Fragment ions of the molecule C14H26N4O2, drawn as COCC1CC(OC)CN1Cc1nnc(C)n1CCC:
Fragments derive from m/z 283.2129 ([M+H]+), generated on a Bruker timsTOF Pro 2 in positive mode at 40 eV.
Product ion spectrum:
<pre>
71.050 2% = C4H7O+
86.061 10% = C4H8NO+
94.066 16% = C6H8N+
96.081 10% = C6H10N+
97.065 5% = C6H9O+
126.092 8% = C7H12NO+
128.108 4% = C7H14NO+
158.118 100% = C8H16NO2+
</pre>
CCS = 164.8
